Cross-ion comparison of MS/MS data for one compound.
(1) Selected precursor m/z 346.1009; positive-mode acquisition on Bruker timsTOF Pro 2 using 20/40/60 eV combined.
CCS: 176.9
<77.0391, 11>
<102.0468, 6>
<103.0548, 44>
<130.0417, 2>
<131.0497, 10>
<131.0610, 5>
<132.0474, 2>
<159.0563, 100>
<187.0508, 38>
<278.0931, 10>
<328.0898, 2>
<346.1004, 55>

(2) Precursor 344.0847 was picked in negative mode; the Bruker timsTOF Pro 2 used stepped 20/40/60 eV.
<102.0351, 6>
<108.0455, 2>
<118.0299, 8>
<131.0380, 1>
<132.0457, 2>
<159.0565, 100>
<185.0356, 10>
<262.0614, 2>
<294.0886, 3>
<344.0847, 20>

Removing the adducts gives 345.0936 from 346.1009 as [M+H]+, 345.0920 from 344.0847 as [M-H]-.
{"formula": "C17H13F2N3O3", "fragments": "from the [M+H]+ precursor, 77.0391 C6H5+", "smiles": "O=C(Cc1n[nH]c(=O)c2ccccc12)Nc1ccccc1OC(F)F"}
